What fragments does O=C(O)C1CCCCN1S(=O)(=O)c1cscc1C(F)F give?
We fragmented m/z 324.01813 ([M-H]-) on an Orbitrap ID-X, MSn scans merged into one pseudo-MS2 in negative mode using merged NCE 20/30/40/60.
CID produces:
strong (>30%): 49.00808 92.98011 112.98626 132.99239 196.95348
medium (5-30%): 324.01646
